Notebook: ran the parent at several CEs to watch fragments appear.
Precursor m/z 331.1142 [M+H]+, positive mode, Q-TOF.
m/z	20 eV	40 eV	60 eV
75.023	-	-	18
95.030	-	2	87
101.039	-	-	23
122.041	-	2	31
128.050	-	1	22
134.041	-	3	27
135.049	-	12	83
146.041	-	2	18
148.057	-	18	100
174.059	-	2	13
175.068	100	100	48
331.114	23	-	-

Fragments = 175.068 C10H8FN2+; 174.059 C10H7FN2+; 146.041 C9H5FN+; 128.050 C9H6N+; 95.030 C6H4F+; 75.023 C6H3+
Formula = C15H15FN6S
Smiles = C=CCn1c(N)nnc1SCc1ccn(-c2ccc(F)cc2)n1
